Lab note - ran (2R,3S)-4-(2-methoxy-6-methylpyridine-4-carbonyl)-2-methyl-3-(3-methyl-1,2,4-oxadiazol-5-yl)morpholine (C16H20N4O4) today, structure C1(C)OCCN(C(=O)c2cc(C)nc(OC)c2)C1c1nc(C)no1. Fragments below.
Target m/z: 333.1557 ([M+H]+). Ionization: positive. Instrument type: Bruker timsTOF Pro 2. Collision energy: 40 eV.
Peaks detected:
(122.061 43)
(123.068 49)
(150.056 100)
(191.119 14)
(193.062 18)
(249.124 10)
Collision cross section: 177.5
